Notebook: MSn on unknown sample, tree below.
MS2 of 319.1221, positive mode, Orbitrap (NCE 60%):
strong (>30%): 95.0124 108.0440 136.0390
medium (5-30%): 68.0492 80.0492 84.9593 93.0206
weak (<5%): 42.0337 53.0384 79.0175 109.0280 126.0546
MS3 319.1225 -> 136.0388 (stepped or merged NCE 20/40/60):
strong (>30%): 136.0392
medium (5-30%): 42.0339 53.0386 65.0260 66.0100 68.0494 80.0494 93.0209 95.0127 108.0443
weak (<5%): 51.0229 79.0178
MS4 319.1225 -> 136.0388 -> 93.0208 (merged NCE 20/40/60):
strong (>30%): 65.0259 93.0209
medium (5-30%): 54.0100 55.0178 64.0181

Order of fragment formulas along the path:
C15H19N4O2S+ -(C8H13N3S)-> C7H6NO2+ -(C2H3O)-> C5H3NO+
{"adduct": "[M+H]+", "formula": "C15H18N4O2S", "smiles": "c1(N2CCN(C(=O)c3ccc(OC)nc3)CC2)nc(C)cs1"}
